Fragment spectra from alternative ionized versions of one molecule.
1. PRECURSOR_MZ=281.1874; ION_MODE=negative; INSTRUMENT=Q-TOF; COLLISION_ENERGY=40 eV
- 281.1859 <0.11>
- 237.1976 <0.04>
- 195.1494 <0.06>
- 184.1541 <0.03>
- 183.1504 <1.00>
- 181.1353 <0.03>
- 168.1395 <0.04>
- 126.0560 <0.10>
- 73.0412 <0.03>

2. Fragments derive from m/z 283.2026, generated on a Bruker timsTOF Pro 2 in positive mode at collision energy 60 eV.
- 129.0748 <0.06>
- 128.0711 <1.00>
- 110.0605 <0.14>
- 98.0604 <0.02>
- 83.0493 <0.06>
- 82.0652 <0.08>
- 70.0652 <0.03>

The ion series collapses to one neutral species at 282.1947 from 281.1874 as [M-H]-, 282.1953 from 283.2026 as [M+H]+.
1. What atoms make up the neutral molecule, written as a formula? C15H26N2O3
2. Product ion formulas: from the [M-H]- precursor, 237.1976 C14H25N2O-; 195.1494 C11H19N2O-; 183.1504 C10H19N2O-; 168.1395 C10H18NO-; 126.0560 C6H8NO2-
3. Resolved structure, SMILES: CC1CCCC(NC(=O)CN2CCC(C(=O)O)C2)C1C
4. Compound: 1-{[(2,3-dimethylcyclohexyl)carbamoyl]methyl}pyrrolidine-3-carboxylic acid
